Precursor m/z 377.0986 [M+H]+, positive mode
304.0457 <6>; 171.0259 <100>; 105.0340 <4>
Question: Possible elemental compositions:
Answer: C15H18F2N2O5S (+2.3 ppm), C12H18Cl2N8O2 (-4.4 ppm), C11H25N2O6PS2 (+5.7 ppm), C14H22ClN4O2PS (+6.3 ppm); 154 CHNOPSFCl formulas within 10 ppm
Question: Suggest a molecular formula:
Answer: C15H18F2N2O5S
Question: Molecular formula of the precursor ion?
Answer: C15H19F2N2O5S+
Question: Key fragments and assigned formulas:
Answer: 304.0457 C12H12F2NO4S+; 105.0340 C7H5O+
Question: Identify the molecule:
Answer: 2-{4-[(2,2-difluoro-1,3-dioxaindan-4-yl)methyl]-1,1-dioxo-1lambda6-thiomorpholin-3-yl}-N-methylacetamide
Question: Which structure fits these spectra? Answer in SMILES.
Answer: CNC(=O)CC1CS(=O)(=O)CCN1Cc1cccc2c1OC(F)(F)O2
Question: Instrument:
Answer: Bruker timsTOF Pro 2
Question: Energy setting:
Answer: 40 eV
Question: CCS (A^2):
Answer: 179.3
